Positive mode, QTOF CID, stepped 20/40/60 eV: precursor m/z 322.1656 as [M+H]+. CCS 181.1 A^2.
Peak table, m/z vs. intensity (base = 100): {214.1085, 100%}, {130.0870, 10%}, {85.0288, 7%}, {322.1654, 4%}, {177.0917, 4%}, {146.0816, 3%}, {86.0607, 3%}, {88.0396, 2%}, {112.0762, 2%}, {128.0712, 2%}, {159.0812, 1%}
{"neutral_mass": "321.1576", "precursor_ion": "C17H24NO5+", "fragments": "214.1085 C10H16NO4+, 177.0917 C11H13O2+, 130.0870 C6H12NO2+, 85.0288 C4H5O2+", "formula": "C17H23NO5", "rdbe": "7", "groups": "carboxylic acid; amide; benzene ring; morpholine", "smiles": "Cc1cccc(OCCCC(=O)N2CCOC(CC(=O)O)C2)c1"}
